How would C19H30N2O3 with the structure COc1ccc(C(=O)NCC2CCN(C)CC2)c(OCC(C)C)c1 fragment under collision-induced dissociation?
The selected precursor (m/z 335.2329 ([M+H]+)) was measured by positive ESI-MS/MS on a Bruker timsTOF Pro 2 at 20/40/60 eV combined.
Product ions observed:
95.0497(8) "C6H7O+"
112.1128(8) "C7H14N+"
137.0604(7) "C8H9O2+"
149.0604(9) "C9H9O2+"
151.0397(100) "C8H7O3+"
179.1076(7) "C11H15O2+"
207.1026(70) "C12H15O3+"
335.2334(80) "C19H31N2O3+"
